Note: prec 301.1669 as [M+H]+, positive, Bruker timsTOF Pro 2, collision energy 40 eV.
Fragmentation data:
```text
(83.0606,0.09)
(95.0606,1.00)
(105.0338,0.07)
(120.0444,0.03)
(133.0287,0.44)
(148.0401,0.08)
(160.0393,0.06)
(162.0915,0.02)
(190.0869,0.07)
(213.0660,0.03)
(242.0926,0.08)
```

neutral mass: 300.1586
precursor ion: C16H21N4O2+
fragments: 242.0926 C13H12N3O2+, 190.0869 C11H12NO2+, 160.0393 C9H6NO2+, 148.0401 C8H6NO2+, 133.0287 C8H5O2+, 105.0338 C7H5O+, 95.0606 C5H7N2+, 83.0606 C4H7N2+
diagnostic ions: 105.0338 = benzoyl
formula: C16H20N4O2
rdbe: 9
groups: amide; benzene ring; pyrazole
smiles: n1cc(CNC(=O)c2cccc(C(=O)NCCC)c2)cn1C
